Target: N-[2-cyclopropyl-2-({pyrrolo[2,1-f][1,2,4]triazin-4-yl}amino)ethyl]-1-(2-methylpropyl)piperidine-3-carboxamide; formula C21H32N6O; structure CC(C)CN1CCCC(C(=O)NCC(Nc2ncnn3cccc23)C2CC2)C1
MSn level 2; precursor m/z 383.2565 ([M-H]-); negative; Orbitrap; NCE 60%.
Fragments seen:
133.052 (100, C6H5N4-), 91.030 (22), 216.126 (21, C11H14N5-), 41.998 (11, CNO-), 183.150 (5, C10H19N2O-)
